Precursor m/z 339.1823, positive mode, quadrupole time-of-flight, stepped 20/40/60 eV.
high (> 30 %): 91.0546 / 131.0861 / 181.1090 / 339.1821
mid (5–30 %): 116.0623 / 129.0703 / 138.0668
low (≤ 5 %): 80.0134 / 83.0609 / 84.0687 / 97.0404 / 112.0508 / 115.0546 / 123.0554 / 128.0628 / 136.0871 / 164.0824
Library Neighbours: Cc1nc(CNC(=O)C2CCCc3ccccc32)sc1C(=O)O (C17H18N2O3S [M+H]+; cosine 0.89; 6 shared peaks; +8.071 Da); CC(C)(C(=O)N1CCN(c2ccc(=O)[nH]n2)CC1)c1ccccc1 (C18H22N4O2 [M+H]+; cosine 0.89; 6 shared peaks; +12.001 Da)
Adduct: [M+H]+
Neutral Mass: 338.1743
Candidate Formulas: C19H22N4O2 (+2.2 ppm), C13H24F2N4O4 (-4.5 ppm), C14H23ClN8 (+4.7 ppm), C12H27FN6S2 (+8.2 ppm), C13H27ClN4O4 (+8.7 ppm); 38 CHNOPSFCl formulas within 10 ppm
Formula: C19H22N4O2
Fragments: 181.1090 C8H13N4O+; 164.0824 C8H10N3O+; 138.0668 C6H8N3O+; 131.0861 C10H11+; 129.0703 C10H9+; 116.0623 C9H8+; 115.0546 C9H7+; 91.0546 C7H7+
Diagnostic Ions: 91.0546 = benzyl/tropylium
Smiles: c1cccc2c1C(C(=O)N1CCN(c3ccc(=O)[nH]n3)CC1)CCC2
